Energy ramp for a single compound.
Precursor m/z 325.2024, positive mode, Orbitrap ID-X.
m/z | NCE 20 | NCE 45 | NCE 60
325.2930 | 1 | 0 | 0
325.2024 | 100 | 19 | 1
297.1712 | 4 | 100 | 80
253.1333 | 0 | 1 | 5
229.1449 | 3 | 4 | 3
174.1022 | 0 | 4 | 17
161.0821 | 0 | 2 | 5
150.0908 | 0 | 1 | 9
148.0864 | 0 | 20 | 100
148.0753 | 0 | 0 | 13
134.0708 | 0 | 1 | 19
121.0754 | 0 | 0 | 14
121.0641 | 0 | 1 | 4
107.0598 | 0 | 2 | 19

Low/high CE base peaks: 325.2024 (C19H25N4O+) / 148.0864 (C8H10N3+).
ADDUCT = [M+H]+
FRAGMENTS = 297.1712 C17H21N4O+, 174.1022 C10H12N3+, 148.0864 C8H10N3+, 148.0753 C9H10NO+, 134.0708 C7H8N3+, 121.0754 C7H9N2+, 107.0598 C6H7N2+
FORMULA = C19H24N4O
SMILES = N1(c2cccc(OC)c2)CCN(c2cc(C3CCC3)ncn2)CC1
NAME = 4-cyclobutyl-6-[4-(3-methoxyphenyl)piperazin-1-yl]pyrimidine
